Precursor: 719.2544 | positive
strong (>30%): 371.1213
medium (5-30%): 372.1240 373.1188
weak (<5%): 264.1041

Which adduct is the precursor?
[2M+Na]+
Which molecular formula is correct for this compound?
C15H22F2N2O3S
Can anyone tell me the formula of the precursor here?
C30H44F4N4NaO6S2+
MS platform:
Bruker timsTOF Pro 2
Collision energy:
20/40/60 eV combined
Collision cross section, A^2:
254.7
